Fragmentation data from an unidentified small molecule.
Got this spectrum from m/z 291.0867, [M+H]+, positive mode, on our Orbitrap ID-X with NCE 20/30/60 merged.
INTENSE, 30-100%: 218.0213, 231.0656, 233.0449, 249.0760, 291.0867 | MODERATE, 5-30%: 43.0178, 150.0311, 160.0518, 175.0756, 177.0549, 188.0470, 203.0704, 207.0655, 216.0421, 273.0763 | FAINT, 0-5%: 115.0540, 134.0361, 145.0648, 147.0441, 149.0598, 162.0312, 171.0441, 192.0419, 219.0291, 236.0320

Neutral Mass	290.0790
Precursor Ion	C15H15O6+
Fragments	273.0763 C15H13O5+; 249.0760 C13H13O5+; 233.0449 C12H9O5+; 231.0656 C13H11O4+; 218.0213 C11H6O5+; 216.0421 C12H8O4+; 207.0655 C11H11O4+; 203.0704 C12H11O3+
Neutral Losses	H2O (water) to 273.0763
Formula	C15H14O6
Rdbe	9
Class	Naphthopyrans / Naphthopyranones
Np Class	Polyketides / Naphthalenes / Naphthalenes and derivatives
Groups	ketone; phenol; alcohol; methoxy; benzene ring
Smiles	COc1cc(O)cc2cc3c(c(O)c12)C(=O)CC(C)(O)O3
Name	O8-Demethylfonsecin B
Main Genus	Aspergillus
